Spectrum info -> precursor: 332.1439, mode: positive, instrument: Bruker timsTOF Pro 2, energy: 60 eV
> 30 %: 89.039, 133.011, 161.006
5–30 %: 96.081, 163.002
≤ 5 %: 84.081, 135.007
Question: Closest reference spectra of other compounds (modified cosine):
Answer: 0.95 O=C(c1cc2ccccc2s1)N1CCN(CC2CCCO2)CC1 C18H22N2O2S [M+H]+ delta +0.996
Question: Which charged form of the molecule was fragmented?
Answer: [M+H]+
Question: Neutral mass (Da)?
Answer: 331.1354
Question: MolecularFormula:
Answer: C17H21N3O2S
Question: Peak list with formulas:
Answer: 161.006 C9H5OS+; 133.011 C8H5S+; 96.081 C6H10N+
Question: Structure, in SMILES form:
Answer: CNC(=O)CN1CCC(NC(=O)c2csc3ccccc23)CC1
